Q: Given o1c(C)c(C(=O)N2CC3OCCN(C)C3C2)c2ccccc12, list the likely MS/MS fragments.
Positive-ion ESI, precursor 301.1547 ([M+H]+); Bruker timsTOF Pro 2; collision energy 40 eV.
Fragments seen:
- abundant: 159.045 [C10H7O2+]
- less abundant: 103.055 [C8H7+]
- low abundance: 131.049 [C9H7O+]
CCS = 167.4
